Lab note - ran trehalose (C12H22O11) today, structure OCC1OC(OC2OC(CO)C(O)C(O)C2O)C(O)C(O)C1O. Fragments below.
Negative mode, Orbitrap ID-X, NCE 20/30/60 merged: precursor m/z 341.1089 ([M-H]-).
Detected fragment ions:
strong (>30%): 59.0134 [C2H3O2-] 89.0240 [C3H5O3-] 101.0240 [C4H5O3-] 119.0344 [C4H7O4-] 179.0556 [C6H11O6-] 341.1072 [C12H21O11-]
medium (5-30%): 71.0134 [C3H3O2-] 113.0241 [C5H5O3-]
